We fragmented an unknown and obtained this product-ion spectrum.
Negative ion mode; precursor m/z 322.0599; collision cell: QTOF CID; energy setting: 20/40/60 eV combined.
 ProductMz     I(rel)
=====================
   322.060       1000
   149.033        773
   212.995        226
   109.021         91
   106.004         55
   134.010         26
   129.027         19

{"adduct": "[M-H]-", "formula": "C10H12F3N5O2S", "groups": "sulfonamide, pyrazole, trifluoromethyl", "smiles": "Cc1n[nH]c(C)c1NS(=O)(=O)c1cn(C)nc1C(F)(F)F"}
